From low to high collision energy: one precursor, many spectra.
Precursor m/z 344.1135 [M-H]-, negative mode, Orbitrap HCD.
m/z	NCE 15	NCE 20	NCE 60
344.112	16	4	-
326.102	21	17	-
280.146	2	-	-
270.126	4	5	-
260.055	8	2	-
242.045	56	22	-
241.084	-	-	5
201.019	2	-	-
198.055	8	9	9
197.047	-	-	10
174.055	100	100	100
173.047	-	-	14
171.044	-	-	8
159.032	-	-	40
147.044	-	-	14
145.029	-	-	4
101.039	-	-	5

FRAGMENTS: 326.102 C18H16NO5-; 242.045 C13H8NO4-; 174.055 C10H8NO2-; 159.032 C9H5NO2-; 147.044 C9H7O2-
FORMULA: C18H19NO6
SMILES: CC1=C(C(=O)OCC2CCCO2)C2(O)C(=O)c3ccccc3C2(O)N1
